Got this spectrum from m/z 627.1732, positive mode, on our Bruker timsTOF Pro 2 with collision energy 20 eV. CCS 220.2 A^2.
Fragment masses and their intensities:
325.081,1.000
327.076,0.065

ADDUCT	[2M+Na]+
FORMULA	C10H17F3N2O3S
